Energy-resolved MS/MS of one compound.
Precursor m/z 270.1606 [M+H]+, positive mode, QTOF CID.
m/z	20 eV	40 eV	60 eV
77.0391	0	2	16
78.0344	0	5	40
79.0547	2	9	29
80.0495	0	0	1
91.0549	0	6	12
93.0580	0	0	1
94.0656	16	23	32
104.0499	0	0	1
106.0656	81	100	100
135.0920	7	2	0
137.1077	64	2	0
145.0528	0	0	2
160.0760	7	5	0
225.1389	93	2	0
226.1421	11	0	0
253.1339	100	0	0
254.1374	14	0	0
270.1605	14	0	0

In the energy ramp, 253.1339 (C16H17N2O+) starts as the base peak and 106.0656 (C7H8N+) ends as it.
fragments: 253.1339 C16H17N2O+; 225.1389 C15H17N2+; 137.1077 C8H13N2+; 106.0656 C7H8N+; 94.0656 C6H8N+; 91.0549 C7H7+; 79.0547 C6H7+; 78.0344 C5H4N+
formula: C16H19N3O
smiles: c1cccc(C(N)C(=O)N(C)CCc2ccccn2)c1
